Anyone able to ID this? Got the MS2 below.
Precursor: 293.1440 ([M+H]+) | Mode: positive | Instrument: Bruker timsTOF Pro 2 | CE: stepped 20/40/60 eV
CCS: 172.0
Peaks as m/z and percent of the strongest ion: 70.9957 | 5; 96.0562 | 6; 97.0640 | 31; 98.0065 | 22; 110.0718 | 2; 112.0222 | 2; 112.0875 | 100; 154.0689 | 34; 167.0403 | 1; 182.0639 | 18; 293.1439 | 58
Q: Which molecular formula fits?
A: C14H20N4OS
Q: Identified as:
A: 2-(2-tert-butyl-1,3-thiazol-4-yl)-N-methyl-N-(1-methyl-1H-pyrazol-3-yl)acetamide
Q: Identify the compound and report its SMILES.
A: CN(C(=O)Cc1csc(C(C)(C)C)n1)c1ccn(C)n1
